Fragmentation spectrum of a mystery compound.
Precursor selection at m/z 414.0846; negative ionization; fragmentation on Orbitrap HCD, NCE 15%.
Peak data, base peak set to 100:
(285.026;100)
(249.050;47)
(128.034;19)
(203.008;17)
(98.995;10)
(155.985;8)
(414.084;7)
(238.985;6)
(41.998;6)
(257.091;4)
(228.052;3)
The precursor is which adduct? [M-H]-
Which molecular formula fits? C20H18ClN3O5
Suggested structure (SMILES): CCOC(=O)C(Cc1c[nH]c2ccccc12)NC(=O)c1ccc([N+](=O)[O-])cc1Cl
